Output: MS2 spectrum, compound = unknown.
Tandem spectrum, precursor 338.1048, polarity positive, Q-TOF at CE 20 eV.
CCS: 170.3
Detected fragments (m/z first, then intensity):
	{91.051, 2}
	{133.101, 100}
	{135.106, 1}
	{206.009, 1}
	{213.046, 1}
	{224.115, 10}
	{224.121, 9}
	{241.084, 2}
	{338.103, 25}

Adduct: [M+Na]+. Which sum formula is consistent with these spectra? C15H17N5OS. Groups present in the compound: thioether, benzene ring. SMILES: Cc1cc(C)c(CSc2nnc(Cn3cncn3)o2)c(C)c1.
